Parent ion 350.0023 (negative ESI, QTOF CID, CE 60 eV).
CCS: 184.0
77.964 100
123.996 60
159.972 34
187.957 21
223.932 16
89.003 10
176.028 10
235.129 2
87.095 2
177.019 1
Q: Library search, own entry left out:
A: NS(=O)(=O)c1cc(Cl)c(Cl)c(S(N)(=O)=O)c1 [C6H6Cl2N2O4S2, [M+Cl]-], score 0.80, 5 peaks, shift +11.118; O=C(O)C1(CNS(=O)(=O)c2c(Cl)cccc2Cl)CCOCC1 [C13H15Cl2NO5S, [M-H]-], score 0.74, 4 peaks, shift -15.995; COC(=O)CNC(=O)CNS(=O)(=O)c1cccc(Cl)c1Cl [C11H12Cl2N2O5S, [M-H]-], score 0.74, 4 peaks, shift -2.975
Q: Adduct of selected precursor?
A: [M-H]-
Q: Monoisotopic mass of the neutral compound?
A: 351.0099
Q: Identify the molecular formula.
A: C13H15Cl2NO4S
Q: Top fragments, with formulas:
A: 187.957 C6H3ClNO2S-; 77.964 NO2S-
Q: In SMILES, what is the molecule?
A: O=C(O)C1CCC(NS(=O)(=O)c2ccc(Cl)cc2Cl)CC1
